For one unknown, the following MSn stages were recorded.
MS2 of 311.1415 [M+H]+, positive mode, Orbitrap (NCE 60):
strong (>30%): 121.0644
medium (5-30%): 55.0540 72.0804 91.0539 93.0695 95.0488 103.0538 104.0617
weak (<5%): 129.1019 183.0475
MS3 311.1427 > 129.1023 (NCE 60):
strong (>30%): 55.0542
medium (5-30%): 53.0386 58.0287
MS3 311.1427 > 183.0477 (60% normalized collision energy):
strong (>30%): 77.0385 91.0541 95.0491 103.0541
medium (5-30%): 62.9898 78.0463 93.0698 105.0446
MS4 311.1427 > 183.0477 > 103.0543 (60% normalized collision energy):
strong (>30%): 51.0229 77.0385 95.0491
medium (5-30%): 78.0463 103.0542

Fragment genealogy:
C15H23N2O3S+ -(C9H10O2S)-> C6H13N2O+
C15H23N2O3S+ -(C6H12N2O)-> C9H11O2S+ -(CH4O2S)-> C8H7+
Which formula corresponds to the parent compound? C15H22N2O3S. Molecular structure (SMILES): CC(c1ccc(S(C)(=O)=O)cc1)N(C)C(=O)NC1CCC1.
